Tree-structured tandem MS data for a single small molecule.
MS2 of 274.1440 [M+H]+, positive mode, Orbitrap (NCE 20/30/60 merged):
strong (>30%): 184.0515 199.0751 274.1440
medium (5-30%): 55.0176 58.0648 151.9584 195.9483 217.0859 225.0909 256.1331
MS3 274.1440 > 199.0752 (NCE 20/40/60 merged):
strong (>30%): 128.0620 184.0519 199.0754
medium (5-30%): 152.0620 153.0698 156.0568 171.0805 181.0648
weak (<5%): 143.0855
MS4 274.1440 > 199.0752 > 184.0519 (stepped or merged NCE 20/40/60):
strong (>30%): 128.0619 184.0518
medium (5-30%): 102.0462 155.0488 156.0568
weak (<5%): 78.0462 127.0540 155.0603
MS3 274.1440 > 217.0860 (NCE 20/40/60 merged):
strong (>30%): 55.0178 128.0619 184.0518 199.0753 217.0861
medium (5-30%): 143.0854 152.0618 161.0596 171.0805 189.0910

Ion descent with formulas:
C16H20NO3+ -(C3H9NO)-> C13H11O2+ -(CH3)-> C12H8O2+
C16H20NO3+ -(C3H7N)-> C13H13O3+
Formula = C16H19NO3
Name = Sanguinine
Smiles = CN1CCC23C=CC(O)CC2Oc2c(O)ccc(c23)C1
